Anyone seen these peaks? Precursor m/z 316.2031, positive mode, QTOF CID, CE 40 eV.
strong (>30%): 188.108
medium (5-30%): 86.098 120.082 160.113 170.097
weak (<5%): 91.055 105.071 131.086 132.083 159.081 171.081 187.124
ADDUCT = [M+H]+
FORMULA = C18H25N3O2
FRAGMENTS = 188.108 C12H14NO+; 170.097 C12H12N+; 160.113 C11H14N+; 120.082 C8H10N+; 86.098 C5H12N+
DIAGNOSTIC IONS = 91.055 = benzyl/tropylium
SMILES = C(=O)(NC(CN1CCCC1=O)c1ccccc1)N(C)C1CCC1
